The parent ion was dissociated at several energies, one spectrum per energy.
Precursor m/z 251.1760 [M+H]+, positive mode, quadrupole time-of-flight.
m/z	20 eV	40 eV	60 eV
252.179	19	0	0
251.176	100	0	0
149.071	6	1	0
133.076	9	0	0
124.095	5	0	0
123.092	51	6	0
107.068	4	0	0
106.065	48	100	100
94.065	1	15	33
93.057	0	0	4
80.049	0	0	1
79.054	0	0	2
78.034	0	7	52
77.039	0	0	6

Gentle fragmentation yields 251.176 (C14H23N2O2+) as the main ion, while stronger fragmentation makes 106.065 (C7H8N+) the main ion.
FORMULA	C14H22N2O2
SMILES	CCC(C)(C)C(O)C(=O)NCCc1ccccn1
